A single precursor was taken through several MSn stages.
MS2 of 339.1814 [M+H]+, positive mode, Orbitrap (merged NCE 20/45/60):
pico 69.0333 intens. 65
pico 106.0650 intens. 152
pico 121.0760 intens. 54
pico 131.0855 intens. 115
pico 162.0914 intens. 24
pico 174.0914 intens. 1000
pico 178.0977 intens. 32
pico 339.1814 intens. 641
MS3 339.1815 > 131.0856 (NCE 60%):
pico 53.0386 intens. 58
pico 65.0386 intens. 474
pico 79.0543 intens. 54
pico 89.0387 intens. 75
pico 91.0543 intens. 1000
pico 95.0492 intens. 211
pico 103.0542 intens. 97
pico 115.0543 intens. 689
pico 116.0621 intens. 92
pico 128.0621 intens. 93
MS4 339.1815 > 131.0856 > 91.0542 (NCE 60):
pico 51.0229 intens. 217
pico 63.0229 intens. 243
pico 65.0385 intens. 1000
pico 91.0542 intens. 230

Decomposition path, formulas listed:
C19H23N4O2+ -(C9H12N4O2)-> C10H11+ -(C3H4)-> C7H7+
State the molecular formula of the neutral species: C19H22N4O2. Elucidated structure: O=C(NCc1ccc(N2CCCC2=O)cc1)C1CCn2cncc2C1.
